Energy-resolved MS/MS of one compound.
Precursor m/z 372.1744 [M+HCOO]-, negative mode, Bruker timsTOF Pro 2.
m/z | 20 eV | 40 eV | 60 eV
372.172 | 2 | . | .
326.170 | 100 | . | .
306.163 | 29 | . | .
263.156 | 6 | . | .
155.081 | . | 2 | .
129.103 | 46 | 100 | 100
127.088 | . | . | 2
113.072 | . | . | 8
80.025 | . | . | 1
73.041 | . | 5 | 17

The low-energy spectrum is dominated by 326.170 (C16H22F2N3O2-), the high-energy spectrum by 129.103 (C6H13N2O-).
- Which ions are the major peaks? 326.170 C16H22F2N3O2-, 129.103 C6H13N2O-, 73.041 C2H5N2O-
- Candidate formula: C16H23F2N3O2
- Canonical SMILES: CCC(NC(=O)NCC(=O)NC(C)(C)C)c1cc(F)ccc1F
